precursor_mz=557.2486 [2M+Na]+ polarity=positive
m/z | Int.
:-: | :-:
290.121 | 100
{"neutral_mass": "267.1293", "formula": "C14H21NO2S", "precursor_ion": "C28H42N2NaO4S2+", "instrument": "Bruker timsTOF Pro 2", "collision_energy": "40 eV", "ccs": "229.5"}
